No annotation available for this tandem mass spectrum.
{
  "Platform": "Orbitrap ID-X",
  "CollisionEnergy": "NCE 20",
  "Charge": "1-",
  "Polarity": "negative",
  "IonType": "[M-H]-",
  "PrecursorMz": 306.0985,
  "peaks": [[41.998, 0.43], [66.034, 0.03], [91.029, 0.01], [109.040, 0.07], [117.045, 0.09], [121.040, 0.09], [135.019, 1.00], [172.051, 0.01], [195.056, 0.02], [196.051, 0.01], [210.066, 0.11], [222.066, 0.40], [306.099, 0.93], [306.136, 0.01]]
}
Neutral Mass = 307.1069
Precursor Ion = C16H12N5O2-
Fragments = 222.066 C13H8N3O-; 210.066 C12H8N3O-; 121.040 C6H5N2O-; 117.045 C7H5N2-; 109.040 C5H5N2O-; 41.998 CNO-
Diagnostic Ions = 41.998 = cyanate
Formula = C16H13N5O2
Rdbe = 13
Groups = amide, nitrile, benzene ring
Smiles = O=C(Nc1cccc(C#N)c1)c1cccn1Cc1noc(C)n1
